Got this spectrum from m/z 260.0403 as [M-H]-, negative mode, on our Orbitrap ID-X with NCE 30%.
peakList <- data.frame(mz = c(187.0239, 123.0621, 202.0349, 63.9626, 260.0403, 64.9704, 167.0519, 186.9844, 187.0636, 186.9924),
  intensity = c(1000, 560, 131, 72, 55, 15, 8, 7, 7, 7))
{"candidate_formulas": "C9H10F2N3O2P (-1.1 ppm), C10H12FNO4S (+1.8 ppm), C7H17Cl2N3OS (+2.4 ppm), C11H8FN5S (-3.3 ppm), C12H14Cl2FN (-4.4 ppm); 14 CHNOPSFCl formulas within 5 ppm", "formula": "C10H12FNO4S", "smiles": "Cc1cc(F)cc(C)c1S(=O)(=O)NCC(=O)O"}
